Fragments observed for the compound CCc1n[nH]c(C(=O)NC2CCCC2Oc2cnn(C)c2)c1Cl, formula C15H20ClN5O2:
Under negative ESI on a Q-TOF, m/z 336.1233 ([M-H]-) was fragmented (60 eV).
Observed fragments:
73.981 100
78.023 8 C4H2N2-
82.018 27
93.046 7 C5H5N2-
97.041 42 C4H5N2O-
113.998 42 C4H3ClN2-
129.021 47
